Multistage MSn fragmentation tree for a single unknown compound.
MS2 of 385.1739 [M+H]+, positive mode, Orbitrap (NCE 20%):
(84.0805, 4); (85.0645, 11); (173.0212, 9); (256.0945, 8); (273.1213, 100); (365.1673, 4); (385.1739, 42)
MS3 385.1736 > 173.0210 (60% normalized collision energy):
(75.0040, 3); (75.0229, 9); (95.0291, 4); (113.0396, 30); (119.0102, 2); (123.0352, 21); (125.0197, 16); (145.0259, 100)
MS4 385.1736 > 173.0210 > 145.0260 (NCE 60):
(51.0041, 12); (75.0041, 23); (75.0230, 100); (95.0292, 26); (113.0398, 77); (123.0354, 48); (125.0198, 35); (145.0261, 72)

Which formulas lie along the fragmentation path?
C19H24F3N2O3+ -(C11H20N2O2)-> C8H4F3O+ -(CO)-> C7H4F3+
Assigned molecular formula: C19H23F3N2O3. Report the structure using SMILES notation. O=C(NC1CCN(C(=O)c2ccccc2C(F)(F)F)CC1)C1CCOCC1.
